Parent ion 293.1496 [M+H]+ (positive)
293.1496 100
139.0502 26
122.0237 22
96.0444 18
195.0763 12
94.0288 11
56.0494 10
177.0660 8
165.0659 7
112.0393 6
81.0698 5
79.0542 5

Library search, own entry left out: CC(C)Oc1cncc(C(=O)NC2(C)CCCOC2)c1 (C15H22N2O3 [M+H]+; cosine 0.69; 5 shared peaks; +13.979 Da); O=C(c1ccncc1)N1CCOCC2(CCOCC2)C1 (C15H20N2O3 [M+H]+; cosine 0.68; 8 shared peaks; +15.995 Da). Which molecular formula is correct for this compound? C15H20N2O4. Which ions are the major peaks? 139.0502 C6H7N2O2+; 122.0237 C6H4NO2+; 96.0444 C5H6NO+. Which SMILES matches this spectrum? O=C(NC1CCOC2(CCOCC2)C1)c1cncc(O)c1. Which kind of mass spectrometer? Orbitrap ID-X. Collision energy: NCE 15/20/30/60 merged.
